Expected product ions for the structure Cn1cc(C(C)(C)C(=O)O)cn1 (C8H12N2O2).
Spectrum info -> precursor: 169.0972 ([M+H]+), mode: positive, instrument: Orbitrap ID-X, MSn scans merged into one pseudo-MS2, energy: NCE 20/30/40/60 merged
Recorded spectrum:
| m/z | rel. int. | ion |
|---|---|---|
| 42.034 | 88 |  |
| 56.049 | 34 |  |
| 59.049 | 107 | C3H7O+ |
| 80.049 | 62 |  |
| 81.057 | 43 |  |
| 82.065 | 63 |  |
| 83.060 | 212 | C4H7N2+ |
| 95.024 | 34 |  |
| 95.060 | 189 | C5H7N2+ |
| 109.076 | 30 | C6H9N2+ |
| 123.091 | 999 | C7H11N2+ |
| 169.097 | 778 | C8H13N2O2+ |
